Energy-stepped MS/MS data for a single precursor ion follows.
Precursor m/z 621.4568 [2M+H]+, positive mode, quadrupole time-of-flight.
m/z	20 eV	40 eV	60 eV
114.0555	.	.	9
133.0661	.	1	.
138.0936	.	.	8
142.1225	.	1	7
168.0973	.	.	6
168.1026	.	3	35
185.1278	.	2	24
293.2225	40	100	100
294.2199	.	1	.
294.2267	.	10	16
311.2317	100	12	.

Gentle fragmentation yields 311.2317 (C17H31N2O3+) as the main ion, while stronger fragmentation makes 293.2225 (C17H29N2O2+) the main ion.
{"fragments": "311.2317 C17H31N2O3+, 293.2225 C17H29N2O2+, 168.1026 C9H14NO2+", "formula": "C17H30N2O3", "smiles": "CCC1(O)CCC(NC(=O)N2CCC3(CCCOC3)C2)CC1"}
